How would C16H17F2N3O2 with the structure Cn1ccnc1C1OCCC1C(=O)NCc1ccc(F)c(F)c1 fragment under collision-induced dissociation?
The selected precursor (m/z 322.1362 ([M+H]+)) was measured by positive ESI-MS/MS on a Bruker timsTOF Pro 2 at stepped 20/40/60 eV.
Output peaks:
322.1371	100
179.0825	47
153.1032	51
135.0927	17
127.0363	27
123.0922	17
122.0845	14
107.0611	13
